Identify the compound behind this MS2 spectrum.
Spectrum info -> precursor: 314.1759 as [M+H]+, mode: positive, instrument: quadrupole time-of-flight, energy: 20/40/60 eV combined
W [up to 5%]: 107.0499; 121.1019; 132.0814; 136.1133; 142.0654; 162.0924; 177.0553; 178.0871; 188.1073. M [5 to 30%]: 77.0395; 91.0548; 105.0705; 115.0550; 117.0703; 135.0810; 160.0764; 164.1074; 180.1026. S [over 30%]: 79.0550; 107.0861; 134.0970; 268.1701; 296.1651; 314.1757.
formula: C19H23NO3
name: rac-3-{[(1R,2R,4R)-bicyclo[2.2.2]oct-5-en-2-yl]formamido}-2-methyl-2-phenylpropanoic acid
smiles: CC(CNC(=O)C1CC2C=CC1CC2)(C(=O)O)c1ccccc1
